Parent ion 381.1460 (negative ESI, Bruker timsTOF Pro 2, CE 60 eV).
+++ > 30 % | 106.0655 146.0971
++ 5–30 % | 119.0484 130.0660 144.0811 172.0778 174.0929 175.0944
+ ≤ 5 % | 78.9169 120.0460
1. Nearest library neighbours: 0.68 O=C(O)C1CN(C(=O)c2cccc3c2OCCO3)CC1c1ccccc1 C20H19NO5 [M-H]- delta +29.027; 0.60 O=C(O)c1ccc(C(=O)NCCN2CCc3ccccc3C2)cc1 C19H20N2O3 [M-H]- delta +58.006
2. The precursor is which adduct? [M-H]-
3. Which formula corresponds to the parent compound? C21H22N2O5
4. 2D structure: COc1ccc(CNC(=O)C2CCN(c3ccc(C)cc3)C2=O)cc1C(=O)O
